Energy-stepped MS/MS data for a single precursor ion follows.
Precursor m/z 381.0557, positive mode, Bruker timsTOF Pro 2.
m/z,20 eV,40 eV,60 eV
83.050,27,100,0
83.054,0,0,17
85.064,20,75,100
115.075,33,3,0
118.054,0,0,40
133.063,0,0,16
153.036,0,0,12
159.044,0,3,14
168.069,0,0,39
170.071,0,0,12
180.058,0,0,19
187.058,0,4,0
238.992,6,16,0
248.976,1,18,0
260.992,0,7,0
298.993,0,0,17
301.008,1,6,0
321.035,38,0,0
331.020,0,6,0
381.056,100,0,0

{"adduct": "[M+H]+", "fragments": "321.035 C13H14BrN4O+; 248.976 C9H6BrN4+; 238.992 C8H8BrN4+; 115.075 C6H11O2+; 83.050 C5H7O+", "formula": "C15H17BrN4O3", "name": "N-[5-bromo-2-(1H-1,2,4-triazol-1-yl)phenyl]-2-methoxy-2-(oxolan-3-yl)acetamide", "smiles": "COC(C(=O)Nc1cc(Br)ccc1-n1cncn1)C1CCOC1"}
